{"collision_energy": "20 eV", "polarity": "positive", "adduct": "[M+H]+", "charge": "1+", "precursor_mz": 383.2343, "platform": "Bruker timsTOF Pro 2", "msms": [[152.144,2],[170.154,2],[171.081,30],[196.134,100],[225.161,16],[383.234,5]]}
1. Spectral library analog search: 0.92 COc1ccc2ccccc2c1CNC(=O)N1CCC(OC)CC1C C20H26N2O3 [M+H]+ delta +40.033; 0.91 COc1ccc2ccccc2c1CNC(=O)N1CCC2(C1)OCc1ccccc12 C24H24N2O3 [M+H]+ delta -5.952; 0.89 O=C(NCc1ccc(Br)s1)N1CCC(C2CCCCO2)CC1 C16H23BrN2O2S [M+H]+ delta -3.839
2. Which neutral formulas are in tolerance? C23H30N2O3 (+3.6 ppm), C19H36ClFO4 (-4.2 ppm), C20H31F5O (-6.5 ppm), C28H30O (-6.9 ppm); 47 CHNOPSFCl formulas within 10 ppm
3. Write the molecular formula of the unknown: C23H30N2O3
4. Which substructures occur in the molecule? methoxy; urea; benzene ring; piperidine
5. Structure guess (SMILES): COc1ccc2ccccc2c1CNC(=O)N1CCC(C2CCCCO2)CC1
